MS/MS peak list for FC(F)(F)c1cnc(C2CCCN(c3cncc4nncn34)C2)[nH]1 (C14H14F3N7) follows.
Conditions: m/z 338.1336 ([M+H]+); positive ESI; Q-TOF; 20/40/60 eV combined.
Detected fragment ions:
30-100%: 338.1347 [C14H15F3N7+]
5-30%: 121.0511 [C5H5N4+],143.0419 [C6H5F2N2+],163.0480 [C6H6F3N2+],183.0735 [C9H9F2N2+],188.0939 [C9H10N5+],203.0795 [C9H10F3N2+],298.1214 [C14H13FN7+]
CCS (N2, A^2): 167.9
